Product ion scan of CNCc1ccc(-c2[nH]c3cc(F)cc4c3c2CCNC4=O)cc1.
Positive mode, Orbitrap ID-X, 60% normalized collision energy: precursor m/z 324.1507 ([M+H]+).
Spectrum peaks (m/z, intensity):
221.064	37	C15H8FN+
235.079	162	C16H10FN+
236.087	999	C16H11FN+
240.082	20
248.087	52	C17H11FN+
264.082	215	C17H11FNO+
268.077	22
293.109	39	C18H14FN2O+
